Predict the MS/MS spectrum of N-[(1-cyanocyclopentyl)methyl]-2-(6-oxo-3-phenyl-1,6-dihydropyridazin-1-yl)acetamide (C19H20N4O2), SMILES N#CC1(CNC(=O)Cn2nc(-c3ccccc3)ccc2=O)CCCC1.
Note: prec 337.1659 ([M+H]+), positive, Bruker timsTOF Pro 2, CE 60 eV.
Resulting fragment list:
strong (>30%): 128.0627 130.0661 140.0502 157.0754 185.0718
medium (5-30%): 77.0389 103.0550 106.0662 115.0544 117.0574 127.0545 128.0501 129.0454 142.0536 142.0657 156.0690 158.0619 167.0608 184.0634
Ion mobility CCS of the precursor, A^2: 179.3
